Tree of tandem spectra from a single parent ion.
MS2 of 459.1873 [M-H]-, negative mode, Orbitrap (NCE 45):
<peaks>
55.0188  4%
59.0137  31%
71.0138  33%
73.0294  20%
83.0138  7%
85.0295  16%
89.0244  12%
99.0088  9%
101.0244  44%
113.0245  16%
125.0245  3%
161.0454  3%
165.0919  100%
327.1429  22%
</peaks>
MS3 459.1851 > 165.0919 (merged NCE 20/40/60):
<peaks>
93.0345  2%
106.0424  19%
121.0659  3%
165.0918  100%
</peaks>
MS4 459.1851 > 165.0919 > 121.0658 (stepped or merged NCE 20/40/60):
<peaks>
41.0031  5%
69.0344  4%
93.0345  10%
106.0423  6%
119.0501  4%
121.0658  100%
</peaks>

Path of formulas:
C21H31O11- -(C11H18O9)-> C10H13O2- -(C2H4O)-> C8H9O-
formula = C21H32O11
np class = Shikimates and Phenylpropanoids; Phenylethanoids (C6-C2)
smiles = CC(CCc1ccc(O)cc1)OC1OC(COC2OCC(O)(CO)C2O)C(O)C(O)C1O
